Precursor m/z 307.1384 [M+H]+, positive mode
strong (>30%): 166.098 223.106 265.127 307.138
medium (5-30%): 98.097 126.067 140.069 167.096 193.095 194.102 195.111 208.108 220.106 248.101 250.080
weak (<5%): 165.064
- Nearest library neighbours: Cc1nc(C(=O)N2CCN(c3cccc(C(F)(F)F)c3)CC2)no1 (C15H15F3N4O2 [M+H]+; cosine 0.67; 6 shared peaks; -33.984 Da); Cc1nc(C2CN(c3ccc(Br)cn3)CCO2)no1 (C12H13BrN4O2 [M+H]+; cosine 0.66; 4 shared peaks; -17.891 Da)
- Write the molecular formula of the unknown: C12H17F3N4O2
- formula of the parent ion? C12H18F3N4O2+
- Structure, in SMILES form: Cc1nc(C(=O)N2CC(C)N(CC(F)(F)F)C(C)C2)no1
- Which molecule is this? (2R,6S)-2,6-dimethyl-4-(5-methyl-1,2,4-oxadiazole-3-carbonyl)-1-(2,2,2-trifluoroethyl)piperazine
- MS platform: Bruker timsTOF Pro 2
- Energy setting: 20 eV
- CCS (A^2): 163.2
